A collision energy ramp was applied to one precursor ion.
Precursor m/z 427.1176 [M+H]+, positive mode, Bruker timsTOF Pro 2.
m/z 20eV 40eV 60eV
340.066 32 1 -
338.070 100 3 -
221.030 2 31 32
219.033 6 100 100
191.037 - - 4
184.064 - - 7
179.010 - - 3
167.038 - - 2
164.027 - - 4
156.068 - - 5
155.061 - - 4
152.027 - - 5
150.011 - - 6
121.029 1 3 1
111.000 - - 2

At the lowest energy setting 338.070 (C18H13ClN3O2+) is the base peak; at the highest, 219.033 (C11H8ClN2O+) is.
Annotated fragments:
338.070 C18H13ClN3O2+; 219.033 C11H8ClN2O+
Empirical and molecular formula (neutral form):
C21H19ClN4O4
Enter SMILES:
c1(NC(=O)c2cnn(-c3cccc(Cl)c3)c2C)ccc(C(=O)NCC(=O)OC)cc1
Known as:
methyl 2-({4-[1-(3-chlorophenyl)-5-methyl-1H-pyrazole-4-amido]phenyl}formamido)acetate
